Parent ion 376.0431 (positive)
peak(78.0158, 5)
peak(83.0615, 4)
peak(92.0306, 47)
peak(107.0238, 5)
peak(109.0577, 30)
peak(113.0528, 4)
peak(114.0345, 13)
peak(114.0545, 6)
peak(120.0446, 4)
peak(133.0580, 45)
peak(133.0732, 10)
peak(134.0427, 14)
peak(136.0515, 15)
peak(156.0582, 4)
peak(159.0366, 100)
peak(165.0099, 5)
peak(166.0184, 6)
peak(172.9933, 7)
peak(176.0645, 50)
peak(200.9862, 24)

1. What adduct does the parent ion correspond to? [M+H]+
2. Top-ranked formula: C15H13Cl2F2N3O2
3. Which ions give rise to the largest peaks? 165.0099 C9H6ClO+, 159.0366 C6H5F2N2O+, 133.0580 C5H7F2N2+, 107.0238 C5H3N2O+, 83.0615 C4H7N2+
4. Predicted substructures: amide, benzene ring, pyrazole, aryl chloride
5. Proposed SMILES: Cn1ncc(C(=O)NC2CCOc3c2ccc(Cl)c3Cl)c1C(F)F
6. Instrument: Bruker timsTOF Pro 2
7. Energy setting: 40 eV
8. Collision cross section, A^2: 189.5
